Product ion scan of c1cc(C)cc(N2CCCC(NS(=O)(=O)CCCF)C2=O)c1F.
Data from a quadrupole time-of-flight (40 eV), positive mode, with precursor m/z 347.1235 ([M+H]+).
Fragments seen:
178.103 (int. 100) 193.114 (int. 28) 205.114 (int. 13)(C12H14FN2+) 221.109 (int. 5) 194.065 (int. 5)(C7H13FNO2S+) 136.057 (int. 4)
70.065 (int. 4)(C4H8N+) 118.033 (int. 4)(C4H8NOS+) 206.098 (int. 3) 177.096 (int. 3) 138.072 (int. 3)(C8H9FN+) 269.076 (int. 2)(C12H14FN2O2S+)
Ion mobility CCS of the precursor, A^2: 176.0
